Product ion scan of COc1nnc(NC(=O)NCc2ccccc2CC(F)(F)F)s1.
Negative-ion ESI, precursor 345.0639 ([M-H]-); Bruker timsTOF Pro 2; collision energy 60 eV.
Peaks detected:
strong (>30%): 66.009 72.987 [CHN2S-] 97.982 [C2N3S-] 114.984
medium (5-30%): 130.007 [C3H4N3OS-] 146.041 [C9H5FN-] 148.056 [C9H7FN-]
weak (<5%): 148.063
CCS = 176.4
